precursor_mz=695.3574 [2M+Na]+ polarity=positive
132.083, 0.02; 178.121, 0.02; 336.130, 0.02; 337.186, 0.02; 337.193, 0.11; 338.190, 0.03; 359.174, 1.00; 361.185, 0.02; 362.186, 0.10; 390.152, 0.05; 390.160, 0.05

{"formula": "C21H24N2O2", "smiles": "c1ccc(C2CCN(C(=O)C3(N)Cc4ccccc4C3)C2)c(OC)c1", "instrument": "Bruker timsTOF Pro 2", "collision_energy": "stepped 20/40/60 eV", "ccs": "267.2"}
